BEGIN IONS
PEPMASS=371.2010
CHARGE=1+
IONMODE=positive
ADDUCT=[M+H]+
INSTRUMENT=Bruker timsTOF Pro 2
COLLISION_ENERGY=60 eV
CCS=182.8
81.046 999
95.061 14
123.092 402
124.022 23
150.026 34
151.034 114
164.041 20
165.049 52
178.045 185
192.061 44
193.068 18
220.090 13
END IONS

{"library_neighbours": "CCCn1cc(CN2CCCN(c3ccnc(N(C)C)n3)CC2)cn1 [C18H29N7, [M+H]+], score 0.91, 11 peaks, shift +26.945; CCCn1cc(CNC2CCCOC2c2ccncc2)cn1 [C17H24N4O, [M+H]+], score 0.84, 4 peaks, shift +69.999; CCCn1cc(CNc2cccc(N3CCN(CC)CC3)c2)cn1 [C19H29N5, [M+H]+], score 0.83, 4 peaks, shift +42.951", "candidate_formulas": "C19H26N6S (-0.7 ppm), C21H27ClN4 (+3.5 ppm), C15H32Cl2N4O2 (+9.4 ppm); 60 CHNOPSFCl formulas within 10 ppm", "formula": "C19H26N6S", "smiles": "CCCn1cc(CN2CCCN(c3ncnc4scc(C)c34)CC2)cn1"}
